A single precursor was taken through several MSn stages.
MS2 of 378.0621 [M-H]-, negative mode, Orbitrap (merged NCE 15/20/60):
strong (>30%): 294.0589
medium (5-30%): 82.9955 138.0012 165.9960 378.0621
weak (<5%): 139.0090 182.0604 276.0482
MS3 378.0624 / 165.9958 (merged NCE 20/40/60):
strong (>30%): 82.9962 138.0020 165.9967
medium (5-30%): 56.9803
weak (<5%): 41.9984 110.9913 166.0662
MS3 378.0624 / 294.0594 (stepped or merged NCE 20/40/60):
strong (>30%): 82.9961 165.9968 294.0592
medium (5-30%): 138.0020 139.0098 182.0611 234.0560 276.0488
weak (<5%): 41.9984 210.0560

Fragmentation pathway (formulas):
C21H16NO2S2-, minus C14H12S gives C7H4NO2S-
C21H16NO2S2-, minus C4H4S gives C17H12NO2S-
formula	C21H17NO2S2
smiles	c1(C(=O)NCC(O)(c2ccsc2)c2cccs2)cccc2ccccc12
